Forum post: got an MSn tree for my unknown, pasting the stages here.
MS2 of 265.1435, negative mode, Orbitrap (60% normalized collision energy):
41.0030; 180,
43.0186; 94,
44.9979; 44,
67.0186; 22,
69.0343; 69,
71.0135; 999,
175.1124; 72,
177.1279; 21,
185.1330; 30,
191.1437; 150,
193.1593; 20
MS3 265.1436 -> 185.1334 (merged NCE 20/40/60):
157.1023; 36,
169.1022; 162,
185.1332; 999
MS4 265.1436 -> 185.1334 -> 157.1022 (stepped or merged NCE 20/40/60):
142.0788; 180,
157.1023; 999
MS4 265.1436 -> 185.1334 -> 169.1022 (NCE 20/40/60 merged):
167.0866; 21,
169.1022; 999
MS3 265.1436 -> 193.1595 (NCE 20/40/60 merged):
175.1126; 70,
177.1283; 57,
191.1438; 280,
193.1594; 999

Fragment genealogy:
C15H21O4- -(CH4O4)-> C14H17- -(C2H4)-> C12H13-
C15H21O4- -(CH4O4)-> C14H17- -(CH4)-> C13H13-
C15H21O4- -(C2O3)-> C13H21O-
ADDUCT: [M-H]-
FORMULA: C15H22O4
CLASS: Organoheterocyclic compounds > Naphthofurans
SMILES: CC1(C)CCCC2(C)C1CC=C1C(=O)OC(O)C12O
NAME: 1,9b-dihydroxy-6,6,9a-trimethyl-1,5,5a,7,8,9-hexahydrobenzo[e][2]benzofuran-3-one
REPORTED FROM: Warburgia ugandensis
